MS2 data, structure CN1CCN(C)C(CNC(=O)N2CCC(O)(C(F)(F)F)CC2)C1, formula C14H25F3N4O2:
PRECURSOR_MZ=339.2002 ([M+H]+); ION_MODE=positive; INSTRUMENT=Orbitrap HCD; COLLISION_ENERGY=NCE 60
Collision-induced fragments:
**dominant** 58.0649, 70.0648, 84.0804, 112.0992, 125.1071, 170.1288
**intermediate** 72.0804, 82.0647
